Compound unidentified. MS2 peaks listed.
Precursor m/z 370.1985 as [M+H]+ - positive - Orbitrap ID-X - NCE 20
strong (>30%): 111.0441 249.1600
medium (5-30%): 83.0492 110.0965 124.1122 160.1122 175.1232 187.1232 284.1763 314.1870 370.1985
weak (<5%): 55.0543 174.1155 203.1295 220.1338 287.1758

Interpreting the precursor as [M+H]+ gives M = 370.1985 - 1.0073, i.e. 369.1912 Da.
At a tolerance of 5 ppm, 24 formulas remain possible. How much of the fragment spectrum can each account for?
C18H23N7O2 -0.3 ppm, 100%
C17H27N3O6 +3.4 ppm, 83%
C15H24FN7O3 -3.4 ppm, 100%
C16H28N5O3P -4.7 ppm, 100%
Tie-break: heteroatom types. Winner C18H23N7O2 (-0.3 ppm, RDBE 11); runner-up C15H24FN7O3 needs more element kinds.
Annotated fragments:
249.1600 C14H21N2O2+, loss of C4H3N5
187.1232 C12H15N2+, loss of C6H9N5O2
175.1232 C11H15N2+, loss of C7H9N5O2
160.1122 C11H14N+, loss of C7H10N6O2
111.0441 C6H7O2+, loss of C12H17N7
Candidate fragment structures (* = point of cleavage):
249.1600 *N1CC2CCCC2(CNC(=O)C2=CCOCC2)C1
111.0441 *C(=O)C1=CCOCC1
It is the C18H23N7O2 compound drawn as O=C(NCC12CCCC1CN(c1ccc3nnnn3n1)C2)C1=CCOCC1.
Closely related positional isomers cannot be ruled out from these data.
